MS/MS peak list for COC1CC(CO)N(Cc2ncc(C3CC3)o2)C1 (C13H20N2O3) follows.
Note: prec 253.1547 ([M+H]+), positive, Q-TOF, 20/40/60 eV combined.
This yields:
strong (>30%): 122.0606 [C7H8NO+] 144.1026 [C7H14NO2+]
medium (5-30%): 86.0609 [C4H8NO+] 253.1553 [C13H21N2O3+]
weak (<5%): 67.0552 [C5H7+] 112.0763 [C6H10NO+]
Ion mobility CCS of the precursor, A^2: 160.8
